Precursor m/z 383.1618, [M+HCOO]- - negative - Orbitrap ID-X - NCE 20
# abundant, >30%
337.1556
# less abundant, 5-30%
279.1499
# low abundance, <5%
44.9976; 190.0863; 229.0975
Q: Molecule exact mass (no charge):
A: 338.1630
Q: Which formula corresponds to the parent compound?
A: C20H22N2O3
Q: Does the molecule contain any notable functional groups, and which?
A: amide, benzene ring
Q: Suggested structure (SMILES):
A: Cc1ccc(NC(=O)COc2ccccc2C)cc1NC(=O)C1CC1
